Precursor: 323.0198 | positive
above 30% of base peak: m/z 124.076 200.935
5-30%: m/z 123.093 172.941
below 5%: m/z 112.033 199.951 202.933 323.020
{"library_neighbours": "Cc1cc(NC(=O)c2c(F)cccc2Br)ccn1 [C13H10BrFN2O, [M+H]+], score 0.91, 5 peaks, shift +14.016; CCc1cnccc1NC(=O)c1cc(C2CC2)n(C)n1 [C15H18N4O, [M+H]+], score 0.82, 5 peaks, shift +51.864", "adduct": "[M+H]+", "neutral_mass": "322.0117", "formula": "C14H12BrFN2O", "fragments": "200.935 C7H3BrFO+; 199.951 C7H4BrFN+; 172.941 C6H3BrF+", "groups": "amide; benzene ring; pyridine; aryl fluoride; aryl bromide", "smiles": "Cc1cc(NC(=O)c2cc(F)ccc2Br)cc(C)n1", "instrument": "Bruker timsTOF Pro 2", "collision_energy": "40 eV", "ccs": "165.2"}
